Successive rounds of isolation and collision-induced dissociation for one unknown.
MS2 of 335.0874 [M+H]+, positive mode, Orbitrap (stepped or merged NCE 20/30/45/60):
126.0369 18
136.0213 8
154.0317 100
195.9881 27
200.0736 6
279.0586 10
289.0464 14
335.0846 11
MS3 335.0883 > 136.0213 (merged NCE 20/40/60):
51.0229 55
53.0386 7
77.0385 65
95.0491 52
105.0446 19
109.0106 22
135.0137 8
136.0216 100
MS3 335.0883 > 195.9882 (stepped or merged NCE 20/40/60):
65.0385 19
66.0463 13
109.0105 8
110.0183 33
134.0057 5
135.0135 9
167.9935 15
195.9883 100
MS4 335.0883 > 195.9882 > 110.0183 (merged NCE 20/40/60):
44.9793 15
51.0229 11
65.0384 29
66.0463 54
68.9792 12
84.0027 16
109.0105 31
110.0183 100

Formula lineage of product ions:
C16H19N2O2S2+ -(C9H13NO2S)-> C7H6NS+
C16H19N2O2S2+ -(C8H13NO)-> C8H6NOS2+ -(C2NOS)-> C6H6S+
Give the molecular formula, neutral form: C16H18N2O2S2. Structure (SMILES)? CCOC(=O)c1c(NC(=S)Nc2ccccc2)sc(C)c1C.
